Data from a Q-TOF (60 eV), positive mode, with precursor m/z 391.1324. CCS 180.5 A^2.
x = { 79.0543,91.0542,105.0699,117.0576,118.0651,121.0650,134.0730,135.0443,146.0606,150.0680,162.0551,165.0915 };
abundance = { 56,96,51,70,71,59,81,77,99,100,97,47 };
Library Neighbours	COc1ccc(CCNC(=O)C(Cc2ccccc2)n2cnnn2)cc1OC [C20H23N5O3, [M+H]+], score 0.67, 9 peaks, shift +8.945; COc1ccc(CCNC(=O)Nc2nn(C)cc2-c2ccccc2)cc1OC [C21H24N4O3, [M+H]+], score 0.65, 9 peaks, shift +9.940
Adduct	[M+H]+
Candidate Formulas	C19H22N2O5S (+0.5 ppm), C19H19FN2O6 (+6.2 ppm), C22H24ClFOS (+7.9 ppm), C19H29Cl2O2P (-7.9 ppm); 149 CHNOPSFCl formulas within 10 ppm
Formula	C19H22N2O5S
Smiles	COc1ccc(CCNS(=O)(=O)c2ccc3c(c2)CC(=O)N3C)cc1OC
